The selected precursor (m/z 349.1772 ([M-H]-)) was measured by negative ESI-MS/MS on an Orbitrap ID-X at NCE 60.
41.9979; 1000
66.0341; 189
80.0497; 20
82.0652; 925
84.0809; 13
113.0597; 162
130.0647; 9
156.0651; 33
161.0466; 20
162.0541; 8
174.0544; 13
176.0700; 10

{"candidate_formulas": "C18H26N2O5 (+0.9 ppm), C21H25F3O (-3.6 ppm), C11H24ClFN10 (-3.8 ppm), C16H31O6P (-3.9 ppm), C13H26F4N2O4 (+4.6 ppm); 22 CHNOPSFCl formulas within 5 ppm", "formula": "C18H26N2O5", "fragments": "41.9979 CNO-", "diagnostic_ions": "41.9979 = cyanate", "groups": "carboxylic acid; methoxy; urea; benzene ring", "smiles": "c12cc(OC)c(OC)cc1CN(C(=O)NC(CC(C)C)C(=O)O)CC2"}
